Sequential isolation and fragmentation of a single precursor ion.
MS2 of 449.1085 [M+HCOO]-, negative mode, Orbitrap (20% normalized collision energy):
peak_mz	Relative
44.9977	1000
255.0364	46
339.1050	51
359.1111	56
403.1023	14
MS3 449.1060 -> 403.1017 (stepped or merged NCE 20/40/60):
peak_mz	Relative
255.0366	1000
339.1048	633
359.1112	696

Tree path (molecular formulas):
C20H16F3N4O5- -(CH2O2)-> C19H14F3N4O3-
1. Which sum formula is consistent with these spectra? C19H15F3N4O3
2. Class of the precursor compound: Organoheterocyclic compounds > Diazanaphthalenes > Naphthyridines
3. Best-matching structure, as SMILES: NC1CCN(c2nc3c(cc2F)c(=O)c(C(=O)O)cn3-c2ccc(F)cc2F)C1
4. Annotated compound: Tosufloxacin
